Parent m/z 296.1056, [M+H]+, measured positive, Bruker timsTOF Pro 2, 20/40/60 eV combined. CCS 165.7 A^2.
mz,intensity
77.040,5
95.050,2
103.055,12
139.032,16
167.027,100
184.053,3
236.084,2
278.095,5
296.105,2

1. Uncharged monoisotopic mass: 295.0975
2. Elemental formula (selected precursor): C15H19ClNO3+
3. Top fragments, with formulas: 278.095 C15H17ClNO2+, 167.027 C9H8ClO+, 139.032 C8H8Cl+, 103.055 C8H7+, 77.040 C6H5+
4. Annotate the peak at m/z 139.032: C8H8Cl+
5. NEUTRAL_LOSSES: H2O (water) to 278.095
6. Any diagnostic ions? 77.040 = phenyl
7. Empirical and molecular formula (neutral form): C15H18ClNO3
8. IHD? 7
9. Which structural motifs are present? carboxylic acid; amide; benzene ring; aryl chloride
10. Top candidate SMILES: Cc1ccc(C(=O)NC2(CC(=O)O)CCC2)c(Cl)c1C
